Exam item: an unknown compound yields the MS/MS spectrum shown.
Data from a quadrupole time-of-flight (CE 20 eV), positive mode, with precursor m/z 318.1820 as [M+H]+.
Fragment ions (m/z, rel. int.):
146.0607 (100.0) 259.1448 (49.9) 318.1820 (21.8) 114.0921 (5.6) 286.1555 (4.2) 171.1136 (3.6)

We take [M+H]+, so the intact neutral weighs 318.1820 - 1.0073 = 317.1747 Da.
Formula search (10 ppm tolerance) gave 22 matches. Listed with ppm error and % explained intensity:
C10H23N9OS +0.3 ppm, 39%
C8H25FN7O3P +2.1 ppm, 98%
C17H23N3O3 +2.5 ppm, 100%
C12H24ClN7O +5.2 ppm, 37%
C11H24N7O2P +5.7 ppm, 39%
Fragment-based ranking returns C17H23N3O3; error = +2.5 ppm, RDBE = 8.
Top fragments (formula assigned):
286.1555 C16H20N3O2+, loss of methanol (CH4O)
259.1448 C15H19N2O2+, loss of C2H5NO
171.1136 C8H15N2O2+, loss of C9H9NO
146.0607 C9H8NO+, loss of C8H16N2O2
114.0921 C6H12NO+, loss of C11H12N2O2
Pretty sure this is CNC(=O)C1(COC)CCCN1Cc1ccc(OC)c(C#N)c1 - formula checks out as C17H23N3O3.
